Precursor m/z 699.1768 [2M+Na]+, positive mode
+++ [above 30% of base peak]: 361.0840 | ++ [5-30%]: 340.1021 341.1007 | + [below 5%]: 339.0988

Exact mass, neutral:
338.0934
Write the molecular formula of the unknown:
C18H15ClN4O
Instrument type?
Bruker timsTOF Pro 2
Which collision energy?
20 eV
CCS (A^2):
252.9
